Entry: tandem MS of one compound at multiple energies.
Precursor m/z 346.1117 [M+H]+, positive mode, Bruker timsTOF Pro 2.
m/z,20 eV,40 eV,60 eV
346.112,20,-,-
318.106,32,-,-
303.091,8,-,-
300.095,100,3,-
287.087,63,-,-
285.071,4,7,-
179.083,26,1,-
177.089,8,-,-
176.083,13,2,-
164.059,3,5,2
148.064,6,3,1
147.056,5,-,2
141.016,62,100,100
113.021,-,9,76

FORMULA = C16H13F2N5O2
SMILES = c1(-n2nnnc2C)cc(NC(=O)c2ccc(F)cc2F)ccc1OC
NAME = 2,4-difluoro-N-[4-methoxy-3-(5-methyl-1H-1,2,3,4-tetrazol-1-yl)phenyl]benzamide
